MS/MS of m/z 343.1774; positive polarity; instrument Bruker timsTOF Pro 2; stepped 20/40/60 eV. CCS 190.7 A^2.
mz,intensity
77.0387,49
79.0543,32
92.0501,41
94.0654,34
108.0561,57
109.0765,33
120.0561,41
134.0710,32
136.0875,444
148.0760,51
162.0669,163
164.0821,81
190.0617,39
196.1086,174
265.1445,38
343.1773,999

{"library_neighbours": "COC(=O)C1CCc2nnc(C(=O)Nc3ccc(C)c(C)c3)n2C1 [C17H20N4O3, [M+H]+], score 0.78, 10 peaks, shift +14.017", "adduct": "[M+H]+", "candidate_formulas": "C10H24ClFN8O2 (+1.9 ppm), C18H22N4O3 (+2.7 ppm), C14H30O7S (-3.2 ppm), C18H25ClF2N2 (+7.9 ppm); 47 CHNOPSFCl formulas within 10 ppm", "formula": "C18H22N4O3", "fragments": "196.1086 C9H14N3O2+; 164.0821 C8H10N3O+; 162.0669 C8H8N3O+; 136.0875 C7H10N3+; 108.0561 C5H6N3+", "smiles": "C1(C(=O)OC)CCc2nnc(C(=O)Nc3ccc(C)c(C)c3)n2CC1"}
